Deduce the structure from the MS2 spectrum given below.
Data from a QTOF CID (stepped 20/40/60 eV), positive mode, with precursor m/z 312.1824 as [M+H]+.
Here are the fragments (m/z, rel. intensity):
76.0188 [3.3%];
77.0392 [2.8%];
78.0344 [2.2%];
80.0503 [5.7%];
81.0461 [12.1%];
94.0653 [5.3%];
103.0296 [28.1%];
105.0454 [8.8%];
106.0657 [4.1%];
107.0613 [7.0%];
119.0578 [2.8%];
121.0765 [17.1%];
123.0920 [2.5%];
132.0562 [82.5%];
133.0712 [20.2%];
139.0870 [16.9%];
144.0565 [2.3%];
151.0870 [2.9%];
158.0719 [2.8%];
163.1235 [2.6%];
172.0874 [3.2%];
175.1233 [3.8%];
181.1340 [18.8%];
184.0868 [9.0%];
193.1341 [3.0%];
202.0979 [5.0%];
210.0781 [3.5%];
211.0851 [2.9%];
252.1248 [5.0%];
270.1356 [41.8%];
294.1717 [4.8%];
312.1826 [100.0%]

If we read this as [M+H]+, the neutral should be 312.1824 - 1.0073 = 311.1751 Da.
At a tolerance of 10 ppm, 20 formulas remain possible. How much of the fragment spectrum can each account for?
C17H21N5O +1.6 ppm, 89%
C14H22FN5O2 -2.0 ppm, 70%
C15H26N3O2P -3.7 ppm, 84%
C14H25N5OS -9.2 ppm, 65%
Top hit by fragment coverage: C17H21N5O [+1.6 ppm, RDBE 10]
Annotated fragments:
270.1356 C14H16N5O+, loss of propene (C3H6)
181.1340 C10H17N2O+, loss of C7H5N3
132.0562 C7H6N3+, loss of C10H16N2O
121.0765 C7H9N2+, loss of C10H13N3O
103.0296 C6H3N2+, loss of C11H19N3O
Which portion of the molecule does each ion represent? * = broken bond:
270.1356 *n1cc(C2CN(c3cccc(C#N)n3)CC2CO)cn1
121.0765 *C(*)c1cnn(C(C)C)c1
103.0296 *c1cccc(C#N)n1
Note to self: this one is CC(C)n1cc(C2CN(c3cccc(C#N)n3)CC2CO)cn1, C17H21N5O.
